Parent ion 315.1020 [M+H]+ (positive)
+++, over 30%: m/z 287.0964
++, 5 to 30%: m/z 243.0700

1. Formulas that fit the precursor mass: C14H14N6OS (-0.8 ppm), C13H15F5O3 (+1.9 ppm), C10H17ClF2N4O3 (-3.2 ppm), C9H14F4N6S (+3.3 ppm); 30 CHNOPSFCl formulas within 5 ppm
2. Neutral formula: C14H14N6OS
3. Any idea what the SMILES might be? c1cc(-c2csc(N3CCOCC3)n2)cc(-n2cnnn2)c1
4. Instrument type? Orbitrap ID-X
5. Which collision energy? NCE 20%
